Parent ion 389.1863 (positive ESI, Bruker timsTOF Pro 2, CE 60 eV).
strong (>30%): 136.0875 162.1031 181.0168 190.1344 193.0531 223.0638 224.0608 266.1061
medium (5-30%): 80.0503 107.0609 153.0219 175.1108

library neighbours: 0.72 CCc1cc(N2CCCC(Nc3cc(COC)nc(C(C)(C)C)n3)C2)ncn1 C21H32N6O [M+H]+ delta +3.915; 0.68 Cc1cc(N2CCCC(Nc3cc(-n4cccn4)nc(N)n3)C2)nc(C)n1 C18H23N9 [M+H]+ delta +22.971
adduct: [M+H]+
neutral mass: 388.1778
formula: C19H25ClN6O
rdbe: 10
smiles: CCc1cc(N2CCCC(Nc3ncc(C(=O)N(C)C)cc3Cl)C2)ncn1
